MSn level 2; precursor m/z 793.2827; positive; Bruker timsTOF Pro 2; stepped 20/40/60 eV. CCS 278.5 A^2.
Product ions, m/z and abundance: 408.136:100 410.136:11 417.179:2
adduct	[2M+Na]+
formula	C20H23N3O3S
precursor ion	C40H46N6NaO6S2+
rdbe	11
